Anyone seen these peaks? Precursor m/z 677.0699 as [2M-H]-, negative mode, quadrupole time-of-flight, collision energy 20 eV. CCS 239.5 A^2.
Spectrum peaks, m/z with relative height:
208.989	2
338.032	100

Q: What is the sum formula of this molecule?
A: C12H12F3NO5S
Q: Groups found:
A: carboxylic acid, sulfonamide, benzene ring, morpholine, trifluoromethyl
Q: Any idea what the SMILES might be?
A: O=C(O)C1COCCN1S(=O)(=O)c1ccc(C(F)(F)F)cc1
